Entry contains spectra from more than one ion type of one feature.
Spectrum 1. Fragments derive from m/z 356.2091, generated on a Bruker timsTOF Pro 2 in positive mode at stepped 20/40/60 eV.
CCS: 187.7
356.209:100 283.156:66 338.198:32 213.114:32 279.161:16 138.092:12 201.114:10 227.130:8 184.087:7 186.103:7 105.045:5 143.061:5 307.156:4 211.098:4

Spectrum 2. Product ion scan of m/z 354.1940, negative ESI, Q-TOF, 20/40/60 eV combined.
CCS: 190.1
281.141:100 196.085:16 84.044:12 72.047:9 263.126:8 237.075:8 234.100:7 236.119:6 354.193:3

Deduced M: 355.2018 from 356.2091 as [M+H]+, 355.2013 from 354.1940 as [M-H]-.
Neutral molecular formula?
C19H25N5O2
Formula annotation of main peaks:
from the [M-H]- precursor, 281.141 C16H17N4O-, 236.119 C15H14N3-, 84.044 C4H6NO-, 72.047 C3H6NO-
Which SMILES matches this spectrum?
CNC(=O)CC1(O)CCCN(c2nc(-c3ccncc3)nc(C)c2C)C1
